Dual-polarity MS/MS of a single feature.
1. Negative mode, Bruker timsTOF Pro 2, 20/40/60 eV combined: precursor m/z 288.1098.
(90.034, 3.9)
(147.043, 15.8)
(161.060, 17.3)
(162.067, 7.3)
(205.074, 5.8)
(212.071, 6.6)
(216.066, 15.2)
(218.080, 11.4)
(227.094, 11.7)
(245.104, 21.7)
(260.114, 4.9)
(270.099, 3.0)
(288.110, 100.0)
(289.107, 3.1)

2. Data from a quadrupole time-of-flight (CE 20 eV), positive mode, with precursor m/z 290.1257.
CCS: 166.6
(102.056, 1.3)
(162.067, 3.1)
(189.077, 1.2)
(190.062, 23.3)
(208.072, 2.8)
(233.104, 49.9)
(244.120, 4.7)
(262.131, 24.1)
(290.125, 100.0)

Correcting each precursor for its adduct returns 289.1171 from 288.1098 as [M-H]-; 289.1184 from 290.1257 as [M+H]+.
Q: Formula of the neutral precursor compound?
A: C13H15N5O3
Q: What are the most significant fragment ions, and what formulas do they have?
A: from the [M+H]+ precursor, 262.131 C12H16N5O2+; 244.120 C12H14N5O+; 233.104 C11H13N4O2+; 190.062 C9H8N3O2+; 162.067 C8H8N3O+
Q: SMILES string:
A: Cc1cc(C(=O)N2CCNC(=O)C2)c2c(=O)[nH]n(C)c2n1
